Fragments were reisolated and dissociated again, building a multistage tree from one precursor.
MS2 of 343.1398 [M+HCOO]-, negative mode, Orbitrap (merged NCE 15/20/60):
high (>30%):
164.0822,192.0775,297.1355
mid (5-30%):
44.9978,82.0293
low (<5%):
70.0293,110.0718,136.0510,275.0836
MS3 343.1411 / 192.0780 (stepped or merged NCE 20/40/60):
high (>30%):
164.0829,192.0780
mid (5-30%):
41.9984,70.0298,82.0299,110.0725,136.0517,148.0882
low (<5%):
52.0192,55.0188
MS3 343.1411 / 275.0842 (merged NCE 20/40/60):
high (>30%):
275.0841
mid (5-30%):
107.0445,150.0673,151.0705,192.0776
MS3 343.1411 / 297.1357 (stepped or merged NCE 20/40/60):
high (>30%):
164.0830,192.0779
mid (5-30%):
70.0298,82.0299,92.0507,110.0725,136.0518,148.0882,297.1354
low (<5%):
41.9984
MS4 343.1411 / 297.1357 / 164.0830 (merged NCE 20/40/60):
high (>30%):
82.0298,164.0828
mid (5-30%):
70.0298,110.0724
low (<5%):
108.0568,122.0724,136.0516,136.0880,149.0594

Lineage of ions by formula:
C17H19N4O4-, minus C8H9NO2 gives C9H10N3O2-
C17H19N4O4-, minus CH2O2 gives C16H17N4O2-, minus C8H7NO gives C8H10N3O-
Question: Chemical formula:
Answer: C16H18N4O2
Question: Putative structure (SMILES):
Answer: O=C(Nc1c(C)n[nH]c1C)C1CC(=O)N(c2ccccc2)C1
